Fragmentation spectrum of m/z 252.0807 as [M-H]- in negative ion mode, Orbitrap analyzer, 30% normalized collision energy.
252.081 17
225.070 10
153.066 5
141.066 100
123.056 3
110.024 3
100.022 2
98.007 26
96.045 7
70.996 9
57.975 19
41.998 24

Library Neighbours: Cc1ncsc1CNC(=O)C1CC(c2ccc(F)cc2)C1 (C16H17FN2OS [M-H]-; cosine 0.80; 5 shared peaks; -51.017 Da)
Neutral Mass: 253.0885
Formula: C11H15N3O2S
Precursor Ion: C11H14N3O2S-
Fragments: 225.070 C10H13N2O2S-; 153.066 C7H9N2O2-; 141.066 C6H9N2O2-; 110.024 C5H4NO2-; 98.007 C4H4NS-; 96.045 C5H6NO-; 41.998 CNO-
Diagnostic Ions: 41.998 = cyanate
Smiles: Cc1ncsc1CNC(=O)C1CCNC(=O)C1
